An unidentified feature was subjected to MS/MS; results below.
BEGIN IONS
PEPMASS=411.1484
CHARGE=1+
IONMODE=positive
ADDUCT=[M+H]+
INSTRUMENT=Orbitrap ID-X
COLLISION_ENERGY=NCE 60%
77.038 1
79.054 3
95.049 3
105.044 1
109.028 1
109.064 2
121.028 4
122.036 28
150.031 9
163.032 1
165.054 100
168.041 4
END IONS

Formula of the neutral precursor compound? C21H22N4O3S. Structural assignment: COc1cccc(C(=O)N2CCN(c3ccc(-c4cccs4)nn3)CC2)c1OC.
